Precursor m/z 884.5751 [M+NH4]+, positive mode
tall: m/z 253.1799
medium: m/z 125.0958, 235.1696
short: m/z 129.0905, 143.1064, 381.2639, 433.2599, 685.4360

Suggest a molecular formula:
C47H78O14
Anyone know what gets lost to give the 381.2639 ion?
C25H45NO9
rdbe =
9
What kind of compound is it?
Fatty Acyls / Fatty acids and conjugates
Predicted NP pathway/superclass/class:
Polyketides > Polyethers
Moieties:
carboxylic acid; ketone; alcohol; methoxy
Can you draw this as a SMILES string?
COC1CCC(OC2CC(C3(C)CCC4(CC(O)C(C)C(C(C)C=C(C)C(=O)C(C)CC(C)C(=O)O)O4)O3)OC3(OC(C4OC(O)(CO)C(C)CC4C)CC3C)C2C)OC1C
Name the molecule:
Dianemycin
Commonly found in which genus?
Streptomyces
Which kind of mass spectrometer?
Orbitrap ID-X
Collision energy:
15% (normalized)
